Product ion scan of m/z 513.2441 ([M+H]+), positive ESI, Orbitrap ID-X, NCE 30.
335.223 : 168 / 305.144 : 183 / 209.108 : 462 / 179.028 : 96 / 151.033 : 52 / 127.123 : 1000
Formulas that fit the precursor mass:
C21H40ClF3O8 (+0.9 ppm), C17H39ClF2N6O5S (+1.8 ppm), C29H32N6OS (+1.9 ppm), C15H36ClF3N10O2S (-3.1 ppm), C16H34FN10O6P (-3.2 ppm); 146 CHNOPSFCl formulas within 5 ppm
Neutral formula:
C29H32N6OS
Composition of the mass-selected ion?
C29H33N6OS+
Assigned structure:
Cc1cc(-c2ccc3c(c2)CCC3N2CC3(CCN(C(=O)Cc4cn5cc(C)sc5n4)CC3)C2)ncn1
